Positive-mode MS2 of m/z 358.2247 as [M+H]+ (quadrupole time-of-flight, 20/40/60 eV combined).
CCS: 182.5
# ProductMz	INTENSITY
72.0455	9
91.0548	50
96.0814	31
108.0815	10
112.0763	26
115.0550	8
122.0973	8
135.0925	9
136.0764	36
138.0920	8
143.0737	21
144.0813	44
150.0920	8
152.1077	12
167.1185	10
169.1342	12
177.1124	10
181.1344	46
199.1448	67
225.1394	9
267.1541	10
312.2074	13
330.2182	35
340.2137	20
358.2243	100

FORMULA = C19H27N5O2
SMILES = CN(C)C(=O)CC1(O)CCCN(Cc2cnnn2Cc2ccccc2)C1
NAME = 2-{1-[(1-benzyl-1H-1,2,3-triazol-5-yl)methyl]-3-hydroxypiperidin-3-yl}-N,N-dimethylacetamide
